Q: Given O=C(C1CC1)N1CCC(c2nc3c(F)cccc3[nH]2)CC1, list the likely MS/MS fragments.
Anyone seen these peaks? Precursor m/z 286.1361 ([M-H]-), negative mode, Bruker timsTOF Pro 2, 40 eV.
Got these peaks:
218.1094:1000 = C12H13FN3-,
201.0831:443 = C12H10FN2-,
286.1360:353 = C16H17FN3O-,
84.0458:246 = C4H6NO-,
189.0828:217 = C11H10FN2-,
174.0593:201 = C10H7FN2-,
161.0519:116 = C9H6FN2-,
216.0933:106 = C12H11FN3-,
175.0674:53 = C10H8FN2-,
187.0662:43 = C11H8FN2-,
148.0434:33 = C8H5FN2-,
188.0623:23 = C10H7FN3-
Ion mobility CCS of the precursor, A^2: 172.1
